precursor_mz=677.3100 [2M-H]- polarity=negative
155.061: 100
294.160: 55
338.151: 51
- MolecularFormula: C19H21N3O3
- Write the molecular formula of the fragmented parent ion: C38H41N6O6-
- Main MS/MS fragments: 338.151 C19H20N3O3-; 294.160 C18H20N3O-; 155.061 C10H7N2-
- Detected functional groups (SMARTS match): carboxylic acid, amide, benzene ring, piperidine, pyrimidine
- Name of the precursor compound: 3-[1-(2-phenylpyrimidine-5-carbonyl)piperidin-2-yl]propanoic acid
- Candidate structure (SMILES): O=C(O)CCC1CCCCN1C(=O)c1cnc(-c2ccccc2)nc1
- Which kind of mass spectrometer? Bruker timsTOF Pro 2
- Energy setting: 60 eV
- Collision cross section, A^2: 252.3
